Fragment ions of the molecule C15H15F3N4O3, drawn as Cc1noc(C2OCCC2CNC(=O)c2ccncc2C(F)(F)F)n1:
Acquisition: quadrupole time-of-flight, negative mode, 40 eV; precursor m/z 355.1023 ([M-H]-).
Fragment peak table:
126.017=0.100
146.022=1.000
146.027=0.257
